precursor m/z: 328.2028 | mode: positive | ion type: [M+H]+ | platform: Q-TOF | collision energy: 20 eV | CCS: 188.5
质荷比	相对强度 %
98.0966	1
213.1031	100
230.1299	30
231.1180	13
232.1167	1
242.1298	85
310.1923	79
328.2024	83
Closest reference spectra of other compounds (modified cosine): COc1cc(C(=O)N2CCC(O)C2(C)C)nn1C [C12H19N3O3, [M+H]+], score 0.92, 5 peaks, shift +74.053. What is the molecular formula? C19H25N3O2. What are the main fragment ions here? 310.1923 C19H24N3O+; 242.1298 C14H16N3O+; 213.1031 C13H13N2O+. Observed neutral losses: H2O (water) to 310.1923. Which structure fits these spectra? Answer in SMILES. Cc1cc(C)cc(-n2nc(C(=O)N3CCC(C)(O)CC3)cc2C)c1.
